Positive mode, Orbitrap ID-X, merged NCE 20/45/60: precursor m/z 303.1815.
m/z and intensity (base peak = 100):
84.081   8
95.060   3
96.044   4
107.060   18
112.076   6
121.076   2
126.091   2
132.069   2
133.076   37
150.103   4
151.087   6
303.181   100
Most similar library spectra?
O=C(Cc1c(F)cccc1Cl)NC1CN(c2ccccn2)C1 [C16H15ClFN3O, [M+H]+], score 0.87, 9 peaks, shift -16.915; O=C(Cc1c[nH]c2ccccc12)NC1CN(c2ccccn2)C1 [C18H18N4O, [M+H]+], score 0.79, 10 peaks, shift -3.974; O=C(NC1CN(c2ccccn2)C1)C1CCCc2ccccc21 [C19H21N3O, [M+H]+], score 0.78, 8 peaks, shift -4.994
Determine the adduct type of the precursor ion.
[M+H]+
Candidate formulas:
C16H22N4O2 (-0.2 ppm), C16H30OS2 (+1.4 ppm), C13H23FN4O3 (-4.0 ppm); 11 CHNOPSFCl formulas within 5 ppm
Which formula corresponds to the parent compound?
C16H22N4O2
Looking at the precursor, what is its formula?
C16H23N4O2+
Diagnostic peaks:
84.081 = tetrahydropyridinium (piperidine type)
Top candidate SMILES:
CC(=O)N1CCC(C(=O)NC2CN(c3ccccn3)C2)CC1
